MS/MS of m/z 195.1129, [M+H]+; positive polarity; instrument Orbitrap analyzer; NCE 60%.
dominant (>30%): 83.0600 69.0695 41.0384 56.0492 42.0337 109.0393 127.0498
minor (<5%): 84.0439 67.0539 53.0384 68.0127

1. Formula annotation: C10H14N2O2
2. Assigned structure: Cc1c(C(=O)O)cnn1C1CCCC1
3. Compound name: 1-cyclopentyl-5-methyl-1H-pyrazole-4-carboxylic acid
